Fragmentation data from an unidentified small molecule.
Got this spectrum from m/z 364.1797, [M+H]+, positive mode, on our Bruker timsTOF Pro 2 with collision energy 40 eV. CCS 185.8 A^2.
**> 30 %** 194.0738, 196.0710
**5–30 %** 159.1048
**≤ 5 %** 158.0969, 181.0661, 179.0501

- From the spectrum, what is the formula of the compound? C19H26ClN3O2
- Candidate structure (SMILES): CC(=O)NC1CCCN(C(=O)CN2CCCc3ccc(Cl)c(C)c32)C1
